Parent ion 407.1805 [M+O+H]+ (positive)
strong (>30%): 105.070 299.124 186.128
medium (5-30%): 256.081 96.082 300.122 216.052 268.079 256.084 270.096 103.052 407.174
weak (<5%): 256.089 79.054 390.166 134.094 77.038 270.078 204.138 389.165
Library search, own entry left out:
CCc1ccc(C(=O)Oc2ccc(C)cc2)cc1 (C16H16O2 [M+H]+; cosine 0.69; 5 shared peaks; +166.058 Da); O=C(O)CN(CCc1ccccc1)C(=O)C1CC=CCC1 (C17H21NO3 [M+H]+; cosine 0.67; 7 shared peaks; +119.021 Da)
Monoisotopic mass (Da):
390.1780
Deduce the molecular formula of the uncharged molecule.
C19H21F3N6
Label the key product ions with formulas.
268.079 C11H9F3N5+, 256.081 C10H9F3N5+, 186.128 C13H16N+, 105.070 C8H9+, 96.082 C6H10N+
Structure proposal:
FC(F)(F)c1nc(NCC2CCN(CCc3ccccc3)C2)c2nc[nH]c2n1
Which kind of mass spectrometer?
Bruker timsTOF Pro 2
CE:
40 eV
Collision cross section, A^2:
189.0
